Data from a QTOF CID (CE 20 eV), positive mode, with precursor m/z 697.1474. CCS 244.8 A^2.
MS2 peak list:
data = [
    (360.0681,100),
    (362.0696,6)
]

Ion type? [2M+Na]+. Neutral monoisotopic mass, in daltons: 337.0784. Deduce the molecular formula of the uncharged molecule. C16H16FNO4S.
